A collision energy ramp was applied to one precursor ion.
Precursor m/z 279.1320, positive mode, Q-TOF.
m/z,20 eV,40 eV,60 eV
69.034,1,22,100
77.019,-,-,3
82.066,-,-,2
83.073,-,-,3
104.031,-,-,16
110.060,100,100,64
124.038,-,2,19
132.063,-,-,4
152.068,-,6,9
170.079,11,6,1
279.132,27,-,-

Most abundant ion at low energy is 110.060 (C6H8NO+); at high energy it is 69.034 (C4H5O+).
{"adduct": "[M+H]+", "fragments": "170.079 C6H11F3NO+, 124.038 C4H5F3N+, 110.060 C6H8NO+, 69.034 C4H5O+", "formula": "C12H17F3N2O2", "smiles": "Cc1nc(CN2CCCC(O)(C(F)(F)F)C2)c(C)o1", "name": "1-[(2,5-dimethyl-1,3-oxazol-4-yl)methyl]-3-(trifluoromethyl)piperidin-3-ol"}
